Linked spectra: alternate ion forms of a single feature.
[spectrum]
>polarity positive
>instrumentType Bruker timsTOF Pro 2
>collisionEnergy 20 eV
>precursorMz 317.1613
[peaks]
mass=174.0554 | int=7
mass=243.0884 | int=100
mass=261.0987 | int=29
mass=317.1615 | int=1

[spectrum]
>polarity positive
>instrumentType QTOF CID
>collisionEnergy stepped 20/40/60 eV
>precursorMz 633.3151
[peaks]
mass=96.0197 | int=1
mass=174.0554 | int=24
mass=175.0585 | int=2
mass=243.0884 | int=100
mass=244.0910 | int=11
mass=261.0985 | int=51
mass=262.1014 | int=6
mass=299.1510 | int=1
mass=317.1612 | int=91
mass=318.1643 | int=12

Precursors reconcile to 316.1540 from 317.1613 as [M+H]+, 316.1539 from 633.3151 as [2M+H]+.
Q: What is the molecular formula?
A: C16H20N4O3
Q: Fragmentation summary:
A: from the [2M+H]+ precursor, 317.1612 C16H21N4O3+, 261.0985 C12H13N4O3+, 243.0884 C12H11N4O2+, 174.0554 C10H8NO2+
Q: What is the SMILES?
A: Cc1cc(C)c(C(=O)O)cc1NC(=O)c1ncn(C(C)(C)C)n1
Q: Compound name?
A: 5-(1-tert-butyl-1H-1,2,4-triazole-3-amido)-2,4-dimethylbenzoic acid
